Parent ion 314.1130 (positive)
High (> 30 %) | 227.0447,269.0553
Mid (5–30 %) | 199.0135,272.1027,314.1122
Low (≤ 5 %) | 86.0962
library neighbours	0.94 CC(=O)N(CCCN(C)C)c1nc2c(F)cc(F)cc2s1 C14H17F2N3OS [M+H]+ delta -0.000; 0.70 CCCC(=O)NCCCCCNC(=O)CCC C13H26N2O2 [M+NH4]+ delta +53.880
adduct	[M+H]+
formula	C16H15N3O4
precursor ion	C16H16N3O4+
smiles	c1cc2c(cc1NC(=O)c1c(C)cc(C)[nH]c1=O)NC(=O)CO2
instrument	Orbitrap ID-X
collision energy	NCE 30%
